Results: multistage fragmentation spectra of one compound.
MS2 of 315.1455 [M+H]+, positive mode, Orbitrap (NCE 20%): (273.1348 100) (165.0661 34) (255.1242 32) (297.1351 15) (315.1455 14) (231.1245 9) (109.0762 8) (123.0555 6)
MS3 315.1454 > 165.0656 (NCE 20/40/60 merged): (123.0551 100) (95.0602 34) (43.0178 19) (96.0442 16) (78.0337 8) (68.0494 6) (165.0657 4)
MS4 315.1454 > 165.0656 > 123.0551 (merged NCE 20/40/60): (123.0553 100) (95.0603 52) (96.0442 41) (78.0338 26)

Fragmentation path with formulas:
C16H19N4O3+ -(C8H10N2O)-> C8H9N2O2+ -(C2H2O)-> C6H7N2O+
FORMULA	C16H18N4O3
SMILES	CC(=O)Nc1ccc(Oc2ccc(NC(C)=O)c(N)c2)cc1N
